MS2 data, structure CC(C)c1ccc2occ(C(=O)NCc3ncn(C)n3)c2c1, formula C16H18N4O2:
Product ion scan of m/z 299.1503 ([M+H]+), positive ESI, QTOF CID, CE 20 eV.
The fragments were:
> 30 %: 187.0759 [C12H11O2+] | 5–30 %: 96.0558 [C4H6N3+]; 281.1402 [C16H17N4O+]; 299.1509 [C16H19N4O2+]
CCS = 176.9
